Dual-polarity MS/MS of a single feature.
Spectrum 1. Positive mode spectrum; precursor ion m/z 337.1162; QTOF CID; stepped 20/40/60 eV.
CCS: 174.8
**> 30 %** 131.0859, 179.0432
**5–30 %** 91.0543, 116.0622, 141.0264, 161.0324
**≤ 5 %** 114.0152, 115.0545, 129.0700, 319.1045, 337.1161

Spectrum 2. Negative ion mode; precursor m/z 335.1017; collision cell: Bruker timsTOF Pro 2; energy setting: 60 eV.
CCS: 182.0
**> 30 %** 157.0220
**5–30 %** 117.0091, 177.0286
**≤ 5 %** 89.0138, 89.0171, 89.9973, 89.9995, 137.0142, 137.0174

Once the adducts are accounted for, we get 336.1089 from 337.1162 as [M+H]+; 336.1090 from 335.1017 as [M-H]-.
{"formula": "C17H15F3N2O2", "fragments": "from the [M-H]- precursor, 177.0286 C6H4F3N2O-; 157.0220 C6H3F2N2O-; 117.0091 C6HN2O-; 89.9973 C5NO-", "smiles": "O=C(Cc1ccc2c(c1)CCC2)Nc1cc(C(F)(F)F)c[nH]c1=O"}
